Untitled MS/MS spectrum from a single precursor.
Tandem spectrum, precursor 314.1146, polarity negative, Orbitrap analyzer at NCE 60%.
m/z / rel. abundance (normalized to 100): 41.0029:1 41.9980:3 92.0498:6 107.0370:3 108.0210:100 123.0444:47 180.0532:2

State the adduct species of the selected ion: [M-H]-. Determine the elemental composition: C16H17N3O4. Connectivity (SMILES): COc1ccccc1OCC(=O)NNC(=O)Nc1ccccc1.
